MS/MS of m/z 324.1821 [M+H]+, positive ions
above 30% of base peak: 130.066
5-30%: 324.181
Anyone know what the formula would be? C18H21N5O. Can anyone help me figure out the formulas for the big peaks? 130.066 C9H8N+. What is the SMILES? NC(=O)c1cnn2c1CC(CNCc1cccc3[nH]ccc13)CC2. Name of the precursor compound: 5-({[(1H-indol-4-yl)methyl]amino}methyl)-4H,5H,6H,7H-pyrazolo[1,5-a]pyridine-3-carboxamide. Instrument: Bruker timsTOF Pro 2. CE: 20 eV. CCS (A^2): 175.2.
